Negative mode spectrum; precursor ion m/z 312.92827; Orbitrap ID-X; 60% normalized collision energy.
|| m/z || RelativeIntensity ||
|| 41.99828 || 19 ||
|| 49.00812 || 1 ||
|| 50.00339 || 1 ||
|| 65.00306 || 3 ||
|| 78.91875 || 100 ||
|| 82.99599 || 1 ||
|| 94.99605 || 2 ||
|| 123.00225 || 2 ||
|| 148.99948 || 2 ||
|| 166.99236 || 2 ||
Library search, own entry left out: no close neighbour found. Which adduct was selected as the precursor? [M-H]-. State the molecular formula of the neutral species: C10H7BrN2O3S. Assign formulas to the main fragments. 78.91875 Br-; 41.99828 CNO-. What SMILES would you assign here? O=C(NNC(=O)c1cccs1)c1ccc(Br)o1.
